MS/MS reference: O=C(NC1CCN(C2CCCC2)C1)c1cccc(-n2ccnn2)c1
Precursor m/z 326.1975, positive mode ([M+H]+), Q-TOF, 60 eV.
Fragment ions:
144.045 27
116.050 100
104.026 3
89.039 45
75.023 37
74.015 3
70.066 10
68.050 3
CCS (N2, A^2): 186.7
